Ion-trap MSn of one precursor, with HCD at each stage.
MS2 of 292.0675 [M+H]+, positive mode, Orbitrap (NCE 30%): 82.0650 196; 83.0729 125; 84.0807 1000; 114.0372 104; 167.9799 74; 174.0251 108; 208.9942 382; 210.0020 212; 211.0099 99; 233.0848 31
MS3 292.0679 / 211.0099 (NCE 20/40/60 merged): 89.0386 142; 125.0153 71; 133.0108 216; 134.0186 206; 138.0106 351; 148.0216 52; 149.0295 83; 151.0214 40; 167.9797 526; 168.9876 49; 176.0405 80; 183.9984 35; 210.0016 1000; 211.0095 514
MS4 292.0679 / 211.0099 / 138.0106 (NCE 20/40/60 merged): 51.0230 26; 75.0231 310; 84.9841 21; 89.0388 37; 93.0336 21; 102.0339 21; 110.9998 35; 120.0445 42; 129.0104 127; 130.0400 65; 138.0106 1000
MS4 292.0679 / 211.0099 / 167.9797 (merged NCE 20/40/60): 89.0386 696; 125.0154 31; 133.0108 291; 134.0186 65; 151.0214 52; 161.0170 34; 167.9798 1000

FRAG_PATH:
C14H15ClN3S+, minus C5H7N gives C9H8ClN2S+, minus CH3N2 gives C8H5ClS+
Question: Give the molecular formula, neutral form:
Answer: C14H14ClN3S
Question: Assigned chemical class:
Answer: Azoles / Thiazoles
Question: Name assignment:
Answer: CPTH2
Question: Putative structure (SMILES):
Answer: Clc1ccc(-c2csc(NN=C3CCCC3)n2)cc1
